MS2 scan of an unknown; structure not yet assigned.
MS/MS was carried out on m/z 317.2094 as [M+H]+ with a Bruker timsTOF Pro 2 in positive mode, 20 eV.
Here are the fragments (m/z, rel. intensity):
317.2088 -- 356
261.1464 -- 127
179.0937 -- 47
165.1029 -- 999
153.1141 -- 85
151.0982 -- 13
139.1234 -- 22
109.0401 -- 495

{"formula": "C16H24N6O", "smiles": "Cc1c(C(=O)N2CCCCC2c2nc[nH]n2)cnn1C(C)(C)C"}
